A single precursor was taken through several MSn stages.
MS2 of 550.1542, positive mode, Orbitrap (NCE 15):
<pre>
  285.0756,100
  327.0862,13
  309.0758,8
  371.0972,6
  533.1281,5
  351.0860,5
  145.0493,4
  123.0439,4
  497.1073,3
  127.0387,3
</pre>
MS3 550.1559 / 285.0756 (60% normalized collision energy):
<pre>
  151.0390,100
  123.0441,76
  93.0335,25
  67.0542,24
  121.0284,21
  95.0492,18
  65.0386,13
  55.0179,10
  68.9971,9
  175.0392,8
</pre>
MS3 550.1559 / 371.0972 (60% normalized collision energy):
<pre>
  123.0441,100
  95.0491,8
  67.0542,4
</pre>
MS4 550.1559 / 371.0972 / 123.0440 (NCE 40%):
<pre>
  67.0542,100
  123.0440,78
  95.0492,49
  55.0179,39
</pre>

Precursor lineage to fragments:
C25H28NO13+, minus C9H15NO8 gives C16H13O5+
C25H28NO13+, minus C9H9NO3 gives C16H19O10+, minus C9H12O8 gives C7H7O2+
- Precursor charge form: [M+NH4]+
- Which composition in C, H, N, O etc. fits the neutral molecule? C25H24O13
- What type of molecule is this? Phenylpropanoids and polyketides > Isoflavonoids > Furanoisoflavonoids
- Output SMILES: c12cc3c(cc1C1COc4cc(OC5OC(COC(=O)CC(=O)O)C(O)C(O)C5O)ccc4C1O2)OCO3
- Source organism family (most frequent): Fabaceae
